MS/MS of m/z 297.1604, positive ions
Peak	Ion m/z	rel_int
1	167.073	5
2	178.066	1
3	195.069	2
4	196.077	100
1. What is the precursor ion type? [M+H]+
2. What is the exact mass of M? 296.1525
3. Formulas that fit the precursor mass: C18H20N2O2 (+2.2 ppm), C16H25O3P (-3.4 ppm), C12H22F2N2O4 (-5.5 ppm); 23 CHNOPSFCl formulas within 10 ppm
4. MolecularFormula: C18H20N2O2
5. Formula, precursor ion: C18H21N2O2+
6. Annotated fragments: 196.077 C13H10NO+, 167.073 C12H9N+
7. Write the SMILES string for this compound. O=C(NCC1CCCO1)c1ccccc1Nc1ccccc1
8. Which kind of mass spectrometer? Bruker timsTOF Pro 2
9. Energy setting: 40 eV
10. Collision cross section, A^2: 170.0
